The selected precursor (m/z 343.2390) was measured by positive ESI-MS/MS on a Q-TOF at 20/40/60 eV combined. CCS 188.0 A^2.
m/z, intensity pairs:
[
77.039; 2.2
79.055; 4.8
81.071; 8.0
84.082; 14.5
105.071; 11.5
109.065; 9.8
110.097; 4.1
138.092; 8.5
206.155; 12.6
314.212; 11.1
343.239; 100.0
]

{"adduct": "[M+H]+", "precursor_ion": "C21H31N2O2+", "fragments": "206.155 C13H20NO+, 105.071 C8H9+, 84.082 C5H10N+", "formula": "C21H30N2O2", "smiles": "O=C(C1CC12CCNCC2)N1CCC(OCCc2ccccc2)CC1", "name": "1-[4-(2-phenylethoxy)piperidine-1-carbonyl]-6-azaspiro[2.5]octane"}
